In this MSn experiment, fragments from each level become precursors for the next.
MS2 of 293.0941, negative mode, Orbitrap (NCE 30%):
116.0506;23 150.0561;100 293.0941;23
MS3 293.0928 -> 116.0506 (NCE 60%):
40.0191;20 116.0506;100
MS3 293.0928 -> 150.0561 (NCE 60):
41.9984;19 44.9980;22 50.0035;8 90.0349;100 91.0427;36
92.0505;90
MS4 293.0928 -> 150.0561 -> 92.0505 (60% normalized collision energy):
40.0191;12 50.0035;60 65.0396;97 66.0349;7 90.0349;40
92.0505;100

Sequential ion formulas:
C17H13N2O3- -(C9H7NO3)-> C8H6N-
C17H13N2O3- -(C9H5NO)-> C8H8NO2- -(C2H2O2)-> C6H6N-
What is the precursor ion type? [M-H]-. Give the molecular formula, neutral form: C17H14N2O3. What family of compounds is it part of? Benzenoids / Benzene and substituted derivatives. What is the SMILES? COC(=O)c1ccccc1NC(=O)c1c[nH]c2ccccc12. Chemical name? Cephalandole B.
